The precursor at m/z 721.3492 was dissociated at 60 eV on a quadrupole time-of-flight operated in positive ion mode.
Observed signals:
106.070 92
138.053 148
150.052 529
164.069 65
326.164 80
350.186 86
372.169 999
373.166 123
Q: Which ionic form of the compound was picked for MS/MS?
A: [2M+Na]+
Q: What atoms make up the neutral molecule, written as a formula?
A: C18H24FN3O3
Q: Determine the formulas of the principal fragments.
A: 372.169 C18H24FN3NaO3+; 326.164 C17H22FN3NaO+; 164.069 C7H11NNaO2+; 150.052 C6H9NNaO2+; 138.053 C5H9NNaO2+
Q: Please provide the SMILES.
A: O=C(O)C1CCCN1CCC(=O)N1CCN(c2ccc(F)cc2)CC1
Q: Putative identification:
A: (2R)-1-{3-[4-(4-fluorophenyl)piperazin-1-yl]-3-oxopropyl}pyrrolidine-2-carboxylic acid
